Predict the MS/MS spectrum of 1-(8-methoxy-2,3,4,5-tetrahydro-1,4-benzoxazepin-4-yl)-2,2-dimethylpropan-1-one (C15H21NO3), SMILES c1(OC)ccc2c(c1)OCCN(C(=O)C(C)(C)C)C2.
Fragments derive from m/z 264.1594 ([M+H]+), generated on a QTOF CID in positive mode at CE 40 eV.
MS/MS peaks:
strong (>30%): 128.108 [C7H14NO+]
medium (5-30%): 72.044 [C3H6NO+] 135.080 [C9H11O+] 137.060 [C8H9O2+] 163.076 [C10H11O2+]
weak (<5%): 77.039 [C6H5+] 79.054 [C6H7+] 107.049 [C7H7O+] 113.084 [C6H11NO+] 151.076 [C9H11O2+]
